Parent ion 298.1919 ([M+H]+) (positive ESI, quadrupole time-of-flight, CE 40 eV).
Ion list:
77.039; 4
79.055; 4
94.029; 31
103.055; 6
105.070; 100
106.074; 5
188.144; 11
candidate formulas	C18H23N3O (+1.7 ppm), C15H24FN3O2 (-2.1 ppm), C16H28NO2P (-3.8 ppm), C12H25F2N3O3 (-6.0 ppm), C13H29FNO3P (-7.7 ppm); 16 CHNOPSFCl formulas within 10 ppm
formula	C18H23N3O
precursor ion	C18H24N3O+
fragments	188.144 C13H18N+, 105.070 C8H9+, 103.055 C8H7+, 94.029 C5H4NO+, 79.055 C6H7+, 77.039 C6H5+
groups	amide; tertiary amine; benzene ring; piperidine
smiles	C1CN(Cc2ccccc2C)CCC1NC(=O)c1cc[nH]c1
